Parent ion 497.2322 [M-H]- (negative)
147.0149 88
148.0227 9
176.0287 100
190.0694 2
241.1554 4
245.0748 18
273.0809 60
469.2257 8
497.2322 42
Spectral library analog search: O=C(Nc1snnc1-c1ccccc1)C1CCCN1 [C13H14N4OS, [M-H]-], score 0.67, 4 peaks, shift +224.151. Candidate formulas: C19H38F4N2O6S (+1.6 ppm), C36H34S (+2.7 ppm), C25H34N6O3S (-3.7 ppm); 119 CHNOPSFCl formulas within 5 ppm. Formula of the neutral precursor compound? C25H34N6O3S. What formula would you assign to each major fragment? 273.0809 C13H13N4OS-, 245.0748 C13H13N2OS-, 176.0287 C8H6N3S-. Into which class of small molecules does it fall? Amino acids, peptides, and analogues. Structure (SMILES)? CNC(C)C(=O)NC(C(=O)N1CCCC1C(=O)Nc1snnc1-c1ccccc1)C1CCCCC1. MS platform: Orbitrap ID-X. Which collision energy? NCE 30.
